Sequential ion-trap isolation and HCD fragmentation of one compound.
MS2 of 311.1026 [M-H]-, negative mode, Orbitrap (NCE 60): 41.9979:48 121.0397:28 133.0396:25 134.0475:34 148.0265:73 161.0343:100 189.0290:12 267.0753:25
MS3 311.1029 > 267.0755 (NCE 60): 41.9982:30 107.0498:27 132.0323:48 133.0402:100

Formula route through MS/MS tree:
C17H15N2O4- -(C2H4O)-> C15H11N2O3-
1. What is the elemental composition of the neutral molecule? C17H16N2O4
2. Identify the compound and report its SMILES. COc1c(C)cccc1C(=O)Nc1ccc2c(c1)NC(=O)CO2
